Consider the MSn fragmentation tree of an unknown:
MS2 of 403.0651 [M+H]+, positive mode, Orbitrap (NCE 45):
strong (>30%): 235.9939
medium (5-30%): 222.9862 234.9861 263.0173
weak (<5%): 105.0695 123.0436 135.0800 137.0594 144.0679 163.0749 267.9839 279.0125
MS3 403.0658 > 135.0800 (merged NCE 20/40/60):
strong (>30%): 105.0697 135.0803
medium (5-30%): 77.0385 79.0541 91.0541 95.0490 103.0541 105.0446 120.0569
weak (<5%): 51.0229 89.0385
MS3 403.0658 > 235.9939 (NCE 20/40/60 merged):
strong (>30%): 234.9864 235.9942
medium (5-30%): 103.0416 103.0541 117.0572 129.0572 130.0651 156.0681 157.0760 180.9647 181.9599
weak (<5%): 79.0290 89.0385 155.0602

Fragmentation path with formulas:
C19H20BrN2O3+ -(C10H9BrN2O2)-> C9H11O+
C19H20BrN2O3+ -(C9H11O3)-> C10H9BrN2+
- Suggest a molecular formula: C19H19BrN2O3
- Write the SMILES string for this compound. COc1ccc(OCC(O)Cn2cnc(-c3ccc(Br)cc3)c2)cc1
- Give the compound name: 1-[4-(4-Bromo-phenyl)-imidazol-1-yl]-3-(4-methoxy-phenoxy)-propan-2-ol
